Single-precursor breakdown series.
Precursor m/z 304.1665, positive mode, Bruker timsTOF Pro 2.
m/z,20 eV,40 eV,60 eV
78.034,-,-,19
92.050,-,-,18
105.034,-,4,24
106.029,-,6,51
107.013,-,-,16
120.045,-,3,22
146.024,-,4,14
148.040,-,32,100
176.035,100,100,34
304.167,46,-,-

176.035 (C9H6NO3+) is most intense at low collision energy but is overtaken by 148.040 (C8H6NO2+) at high collision energy.
Question: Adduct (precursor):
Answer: [M+H]+
Question: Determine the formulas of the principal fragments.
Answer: 176.035 C9H6NO3+; 148.040 C8H6NO2+; 146.024 C8H4NO2+; 120.045 C7H6NO+; 106.029 C6H4NO+; 105.034 C7H5O+; 92.050 C6H6N+; 78.034 C5H4N+
Question: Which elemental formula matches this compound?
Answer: C16H21N3O3
Question: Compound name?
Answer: 8-(2-ethyl-4-methylpiperazine-1-carbonyl)-3,4-dihydro-2H-1,4-benzoxazin-3-one
Question: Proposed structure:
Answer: CCC1CN(C)CCN1C(=O)c1cccc2c1OCC(=O)N2
